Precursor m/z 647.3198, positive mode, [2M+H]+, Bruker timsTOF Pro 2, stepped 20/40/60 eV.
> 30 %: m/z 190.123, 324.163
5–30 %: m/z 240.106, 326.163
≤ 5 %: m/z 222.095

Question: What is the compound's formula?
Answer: C17H25NO3S
Question: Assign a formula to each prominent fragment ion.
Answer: 324.163 C17H26NO3S+; 240.106 C12H18NO2S+; 222.095 C12H16NOS+; 190.123 C12H16NO+
Question: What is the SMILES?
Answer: CC(C)(C)C(=O)Nc1cccc(CS(=O)C2CCOCC2)c1
